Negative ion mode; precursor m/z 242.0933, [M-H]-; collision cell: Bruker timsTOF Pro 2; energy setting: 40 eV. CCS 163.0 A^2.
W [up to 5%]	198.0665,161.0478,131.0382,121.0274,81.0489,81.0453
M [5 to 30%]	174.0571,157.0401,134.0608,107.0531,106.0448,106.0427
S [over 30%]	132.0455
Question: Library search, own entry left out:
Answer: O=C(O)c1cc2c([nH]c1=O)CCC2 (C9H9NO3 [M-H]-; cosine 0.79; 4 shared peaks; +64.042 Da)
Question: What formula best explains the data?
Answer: C13H13N3O2
Question: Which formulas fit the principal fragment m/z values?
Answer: 198.0665 C11H8N3O-, 161.0478 C9H7NO2-, 134.0608 C8H8NO-, 132.0455 C8H6NO-, 106.0448 C7H6O-, 106.0427 C5H4N3-
Question: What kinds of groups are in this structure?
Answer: amide, phenol, benzene ring, pyrazole
Question: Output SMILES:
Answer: Cn1cc(C(=O)N2Cc3ccc(O)cc3C2)cn1
